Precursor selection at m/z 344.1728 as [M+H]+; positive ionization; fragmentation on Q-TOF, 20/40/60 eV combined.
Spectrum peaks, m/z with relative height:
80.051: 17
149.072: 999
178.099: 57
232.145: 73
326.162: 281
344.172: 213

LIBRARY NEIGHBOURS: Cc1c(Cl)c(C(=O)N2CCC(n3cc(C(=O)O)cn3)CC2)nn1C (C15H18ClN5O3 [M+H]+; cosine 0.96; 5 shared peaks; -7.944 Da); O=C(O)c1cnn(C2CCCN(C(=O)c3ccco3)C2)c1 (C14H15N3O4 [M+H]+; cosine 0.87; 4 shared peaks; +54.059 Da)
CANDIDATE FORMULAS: C9H23ClFN9O2 (+2.3 ppm), C17H21N5O3 (+3.2 ppm), C9H26ClN9OS (-4.2 ppm), C14H23ClFN7 (-9.4 ppm); 41 CHNOPSFCl formulas within 10 ppm
FORMULA: C17H21N5O3
GROUPS: carboxylic acid, amide, piperidine, pyrazole
NAME: 1-[1-(5-cyclopropyl-1-methyl-1H-pyrazole-3-carbonyl)piperidin-4-yl]-1H-pyrazole-4-carboxylic acid
SMILES: Cn1nc(C(=O)N2CCC(n3cc(C(=O)O)cn3)CC2)cc1C1CC1
